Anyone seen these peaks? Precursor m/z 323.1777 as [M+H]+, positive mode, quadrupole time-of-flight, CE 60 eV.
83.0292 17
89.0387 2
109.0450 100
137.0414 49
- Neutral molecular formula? C17H23FN2O3
- Formula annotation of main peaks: 137.0414 C8H6FO+; 109.0450 C7H6F+
- Structure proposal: CC1CN(CCC(=O)OC)CCN1C(=O)c1ccc(F)c(C)c1
